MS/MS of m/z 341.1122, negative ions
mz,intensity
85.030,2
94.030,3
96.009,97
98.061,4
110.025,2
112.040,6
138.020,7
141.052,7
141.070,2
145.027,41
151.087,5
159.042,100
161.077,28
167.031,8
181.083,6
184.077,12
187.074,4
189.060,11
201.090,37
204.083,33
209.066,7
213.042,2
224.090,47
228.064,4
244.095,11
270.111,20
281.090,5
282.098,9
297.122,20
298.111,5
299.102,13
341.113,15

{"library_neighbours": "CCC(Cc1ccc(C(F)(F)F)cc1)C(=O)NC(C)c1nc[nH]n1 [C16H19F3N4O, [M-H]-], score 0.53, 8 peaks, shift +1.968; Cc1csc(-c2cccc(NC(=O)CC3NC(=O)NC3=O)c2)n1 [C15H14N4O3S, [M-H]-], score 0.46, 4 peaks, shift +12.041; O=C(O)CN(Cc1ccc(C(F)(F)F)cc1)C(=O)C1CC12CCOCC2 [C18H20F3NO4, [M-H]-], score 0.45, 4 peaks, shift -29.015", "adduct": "[M-H]-", "neutral_mass": "342.1191", "formula": "C16H17F3N2O3", "precursor_ion": "C16H16F3N2O3-", "rdbe": "8", "smiles": "FC(F)(F)c1cccc(C(C)(C)NC(=O)CC2CC(=O)NC2=O)c1", "name": "2-(2,5-dioxopyrrolidin-3-yl)-N-{2-[3-(trifluoromethyl)phenyl]propan-2-yl}acetamide", "instrument": "Bruker timsTOF Pro 2", "collision_energy": "40 eV", "ccs": "179.4"}
